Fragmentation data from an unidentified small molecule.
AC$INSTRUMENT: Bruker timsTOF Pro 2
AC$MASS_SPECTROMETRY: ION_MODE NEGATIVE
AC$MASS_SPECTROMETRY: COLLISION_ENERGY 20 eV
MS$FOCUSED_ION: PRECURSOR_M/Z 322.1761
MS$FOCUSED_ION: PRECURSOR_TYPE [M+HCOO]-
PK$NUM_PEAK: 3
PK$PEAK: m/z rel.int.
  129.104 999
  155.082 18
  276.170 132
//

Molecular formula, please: C15H23N3O2
Annotation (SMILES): Cc1ccc(CNC(=O)NCC(=O)NCC(C)C)cc1
State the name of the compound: 2-({[(4-methylphenyl)methyl]carbamoyl}amino)-N-(2-methylpropyl)acetamide
